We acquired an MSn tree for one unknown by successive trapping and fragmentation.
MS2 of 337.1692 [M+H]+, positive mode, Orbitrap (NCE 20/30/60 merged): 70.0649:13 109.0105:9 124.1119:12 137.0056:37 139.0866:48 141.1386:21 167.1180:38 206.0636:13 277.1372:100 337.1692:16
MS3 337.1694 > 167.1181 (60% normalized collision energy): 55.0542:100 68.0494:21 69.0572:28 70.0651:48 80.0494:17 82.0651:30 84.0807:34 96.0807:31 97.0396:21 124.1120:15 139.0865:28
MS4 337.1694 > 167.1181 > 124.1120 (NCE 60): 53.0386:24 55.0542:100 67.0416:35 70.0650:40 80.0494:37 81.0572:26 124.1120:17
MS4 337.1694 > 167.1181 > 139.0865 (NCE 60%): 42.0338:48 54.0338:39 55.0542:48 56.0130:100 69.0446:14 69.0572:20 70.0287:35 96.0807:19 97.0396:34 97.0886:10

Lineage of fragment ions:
C16H25N4O2S+ -(C7H10N2OS)-> C9H15N2O+ -(CHNO)-> C8H14N+
C16H25N4O2S+ -(C7H10N2OS)-> C9H15N2O+ -(C2H4)-> C7H11N2O+
Provide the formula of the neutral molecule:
C16H24N4O2S
What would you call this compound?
(3-{[1,3'-bipyrrolidin]-1'-yl}-3-oxo-1-(thiophen-2-yl)propyl)urea
Assigned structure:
NC(=O)NC(CC(=O)N1CCC(N2CCCC2)C1)c1cccs1
